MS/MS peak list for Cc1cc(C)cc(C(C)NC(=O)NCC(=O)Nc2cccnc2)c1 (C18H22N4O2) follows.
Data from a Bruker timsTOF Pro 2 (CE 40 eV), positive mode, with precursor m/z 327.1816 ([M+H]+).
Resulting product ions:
95.0606 = 100,
133.1014 = 61,
152.0818 = 20,
107.0603 = 13,
121.0397 = 12,
105.0698 = 10,
178.0610 = 8,
131.0851 = 3
CCS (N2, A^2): 184.2
